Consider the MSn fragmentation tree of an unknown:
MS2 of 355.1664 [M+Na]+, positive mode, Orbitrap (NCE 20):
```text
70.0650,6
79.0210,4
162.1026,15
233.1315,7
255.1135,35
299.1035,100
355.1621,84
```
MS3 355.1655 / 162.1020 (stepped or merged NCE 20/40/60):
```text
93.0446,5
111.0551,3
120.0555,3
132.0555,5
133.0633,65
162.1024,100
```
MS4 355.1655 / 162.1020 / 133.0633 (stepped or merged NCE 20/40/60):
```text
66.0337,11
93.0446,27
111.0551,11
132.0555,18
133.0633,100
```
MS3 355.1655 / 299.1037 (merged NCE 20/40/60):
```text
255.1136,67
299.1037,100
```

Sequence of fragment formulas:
C15H28N2NaO4S+, minus C4H8 gives C11H20N2NaO4S+
1. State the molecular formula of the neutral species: C15H28N2O4S
2. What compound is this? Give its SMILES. CN(CC1CCN(C(=O)OC(C)(C)C)CC1)S(=O)(=O)C1CC1
